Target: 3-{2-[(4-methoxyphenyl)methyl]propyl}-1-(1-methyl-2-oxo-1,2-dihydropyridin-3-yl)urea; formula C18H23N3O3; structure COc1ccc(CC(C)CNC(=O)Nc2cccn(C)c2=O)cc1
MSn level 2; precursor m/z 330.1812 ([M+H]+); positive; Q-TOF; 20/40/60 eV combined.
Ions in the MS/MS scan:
125.072 999
151.051 228
121.065 97
180.139 79
110.048 50
95.061 47
123.056 39
107.061 38
80.050 32
97.076 29
82.053 27
CCS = 172.9
